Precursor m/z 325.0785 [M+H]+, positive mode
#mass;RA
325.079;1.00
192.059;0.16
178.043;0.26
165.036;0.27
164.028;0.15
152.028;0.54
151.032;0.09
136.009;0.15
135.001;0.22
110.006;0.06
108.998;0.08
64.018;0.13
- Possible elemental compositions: C13H16N4O2S2 (-0.8 ppm), C7H19Cl2FN6OS (+3.1 ppm), C12H20O6S2 (+3.4 ppm), C10H17FN4O3S2 (-4.3 ppm); 46 CHNOPSFCl formulas within 5 ppm
- Identify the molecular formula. C13H16N4O2S2
- Best-matching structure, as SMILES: c1(N2CCN(S(=O)(=O)C3CC3)CC2)ncnc2sccc12
- MS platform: Orbitrap ID-X, MSn scans merged into one pseudo-MS2
- Collision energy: NCE 20/40/45/60 merged
